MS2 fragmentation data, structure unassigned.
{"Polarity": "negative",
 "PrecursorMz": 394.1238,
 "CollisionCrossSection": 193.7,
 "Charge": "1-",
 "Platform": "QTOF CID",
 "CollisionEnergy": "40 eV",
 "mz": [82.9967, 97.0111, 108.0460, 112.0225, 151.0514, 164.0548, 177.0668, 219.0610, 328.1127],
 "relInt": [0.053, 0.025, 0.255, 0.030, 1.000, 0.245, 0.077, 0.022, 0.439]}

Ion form [M+HCOO]-; neutral M computed as 394.1238 - 44.9982 = 349.1256.
formula_candidates=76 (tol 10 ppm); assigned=C17H20FN3O2S; error=-1.2 ppm; rdbe=9
Key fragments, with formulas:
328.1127 C17H18N3O2S-, loss of CH3FO2
177.0668 C9H9N2O2-, loss of C9H12FNO2S
151.0514 C7H7N2O2-, loss of C11H14FNO2S
108.0460 C6H6NO-, loss of C12H15FN2O3S
Hence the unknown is Cn1cc(C(=O)NCC2CC(F)CN2Cc2cccs2)ccc1=O, corresponding to C17H20FN3O2S.
Spatial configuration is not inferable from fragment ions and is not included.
